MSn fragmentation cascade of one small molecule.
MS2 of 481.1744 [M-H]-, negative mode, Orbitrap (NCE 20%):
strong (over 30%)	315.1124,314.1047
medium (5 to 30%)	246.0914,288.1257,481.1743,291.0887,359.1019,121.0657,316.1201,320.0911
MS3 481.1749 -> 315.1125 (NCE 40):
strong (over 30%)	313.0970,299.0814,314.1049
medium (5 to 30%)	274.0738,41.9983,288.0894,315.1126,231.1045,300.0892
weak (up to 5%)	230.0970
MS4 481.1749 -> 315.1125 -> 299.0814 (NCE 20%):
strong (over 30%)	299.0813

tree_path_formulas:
C29H25N2O5- -(C9H10O3)-> C20H15N2O2- -(CH4)-> C19H11N2O2-
Q: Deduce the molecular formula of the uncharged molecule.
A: C29H26N2O5
Q: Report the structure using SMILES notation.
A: Cc1noc(-c2ccc(-c3ccc(C4(C(=O)O)CC4)cc3)cc2)c1NC(=O)OC(C)c1ccccc1
